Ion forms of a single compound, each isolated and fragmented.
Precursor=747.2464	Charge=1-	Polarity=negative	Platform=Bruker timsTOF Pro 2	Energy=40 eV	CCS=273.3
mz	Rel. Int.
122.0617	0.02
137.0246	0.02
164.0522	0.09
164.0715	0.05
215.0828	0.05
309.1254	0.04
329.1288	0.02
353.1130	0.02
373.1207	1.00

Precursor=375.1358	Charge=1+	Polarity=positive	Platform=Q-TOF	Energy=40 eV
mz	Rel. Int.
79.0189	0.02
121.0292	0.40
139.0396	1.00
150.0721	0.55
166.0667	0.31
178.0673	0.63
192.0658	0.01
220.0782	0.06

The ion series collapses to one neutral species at 374.1268 from 747.2464 as [2M-H]-, 374.1285 from 375.1358 as [M+H]+.
What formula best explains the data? C19H19FN2O5. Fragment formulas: from the [2M-H]- precursor, 373.1207 C19H18FN2O5-, 215.0828 C12H11N2O2-, 164.0715 C9H10NO2-, 164.0522 C9H7FNO-. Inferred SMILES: N1(CCC(=O)NCc2cc(C(=O)O)c(C)o2)C(=O)CCc2cc(F)ccc21.
